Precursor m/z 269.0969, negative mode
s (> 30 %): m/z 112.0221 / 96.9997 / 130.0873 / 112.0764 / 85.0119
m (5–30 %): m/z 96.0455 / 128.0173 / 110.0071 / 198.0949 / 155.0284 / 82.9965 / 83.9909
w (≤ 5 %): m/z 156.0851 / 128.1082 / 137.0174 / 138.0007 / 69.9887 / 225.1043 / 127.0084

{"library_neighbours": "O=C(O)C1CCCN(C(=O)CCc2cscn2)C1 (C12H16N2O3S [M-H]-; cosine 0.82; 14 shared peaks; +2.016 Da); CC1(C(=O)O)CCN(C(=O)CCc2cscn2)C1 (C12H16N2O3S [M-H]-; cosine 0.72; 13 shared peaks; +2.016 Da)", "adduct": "[M-H]-", "formula": "C12H18N2O3S", "precursor_ion": "C12H17N2O3S-", "fragments": "130.0873 C6H12NO2-, 112.0764 C6H10NO-, 112.0221 C5H6NS-, 96.9997 C4H3NS-, 96.0455 C5H6NO-", "name": "4-methyl-4-[3-(1,3-thiazol-4-yl)propanamido]pentanoic acid", "smiles": "CC(C)(CCC(=O)O)NC(=O)CCc1cscn1", "instrument": "Bruker timsTOF Pro 2", "collision_energy": "40 eV", "ccs": "161.0"}
